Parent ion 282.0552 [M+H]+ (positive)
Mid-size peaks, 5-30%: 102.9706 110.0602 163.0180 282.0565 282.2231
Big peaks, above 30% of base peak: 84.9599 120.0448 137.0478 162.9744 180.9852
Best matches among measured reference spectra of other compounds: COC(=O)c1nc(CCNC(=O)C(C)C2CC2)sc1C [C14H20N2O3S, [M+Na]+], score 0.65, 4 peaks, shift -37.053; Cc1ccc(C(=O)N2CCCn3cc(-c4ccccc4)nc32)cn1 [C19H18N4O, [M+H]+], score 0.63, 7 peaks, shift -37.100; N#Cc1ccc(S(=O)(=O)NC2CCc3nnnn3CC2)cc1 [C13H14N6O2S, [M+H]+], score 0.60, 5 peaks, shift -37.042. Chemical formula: C11H11N3O4S. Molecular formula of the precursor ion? C11H12N3O4S+. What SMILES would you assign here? O=S(=O)(Nc1cccc(C(=O)O)c1)c1ccn(C)n1. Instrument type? Orbitrap ID-X. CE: NCE 30.
